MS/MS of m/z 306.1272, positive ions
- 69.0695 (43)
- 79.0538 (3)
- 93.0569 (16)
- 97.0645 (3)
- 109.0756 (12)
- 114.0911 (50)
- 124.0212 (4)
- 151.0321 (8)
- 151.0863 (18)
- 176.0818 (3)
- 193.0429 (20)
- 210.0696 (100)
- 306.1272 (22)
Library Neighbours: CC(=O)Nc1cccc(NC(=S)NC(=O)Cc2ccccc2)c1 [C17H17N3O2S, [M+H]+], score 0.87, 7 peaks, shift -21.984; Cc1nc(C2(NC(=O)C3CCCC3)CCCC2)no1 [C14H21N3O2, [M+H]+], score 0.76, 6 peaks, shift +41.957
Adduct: [M+H]+
Formula: C15H19N3O2S
Precursor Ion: C15H20N3O2S+
Fragments: 210.0696 C9H12N3OS+, 193.0429 C9H9N2OS+, 151.0863 C8H11N2O+, 151.0321 C7H7N2S+, 114.0911 C6H12NO+, 109.0756 C6H9N2+, 93.0569 C6H7N+, 69.0695 C5H9+
Smiles: CC(=O)Nc1ccc(NC(=S)NC(=O)C2CCCC2)cc1
Instrument: Orbitrap ID-X
Collision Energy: stepped or merged NCE 15/20/60
